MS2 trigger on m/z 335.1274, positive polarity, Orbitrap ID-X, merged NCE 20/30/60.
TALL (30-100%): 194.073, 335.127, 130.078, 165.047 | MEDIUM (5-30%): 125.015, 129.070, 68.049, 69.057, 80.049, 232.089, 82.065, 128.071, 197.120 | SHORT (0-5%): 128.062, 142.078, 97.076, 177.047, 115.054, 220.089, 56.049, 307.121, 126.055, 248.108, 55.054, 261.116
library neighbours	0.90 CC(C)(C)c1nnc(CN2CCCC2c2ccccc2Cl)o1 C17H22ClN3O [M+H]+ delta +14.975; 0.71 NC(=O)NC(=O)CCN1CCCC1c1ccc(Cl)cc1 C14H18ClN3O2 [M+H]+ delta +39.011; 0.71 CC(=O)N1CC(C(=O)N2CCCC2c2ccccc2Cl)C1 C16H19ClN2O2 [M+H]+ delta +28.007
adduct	[M+H]+
formula	C16H19ClN4O2
smiles	O=C(O)Cn1cc(CCN2CCCC2c2cccc(Cl)c2)nn1
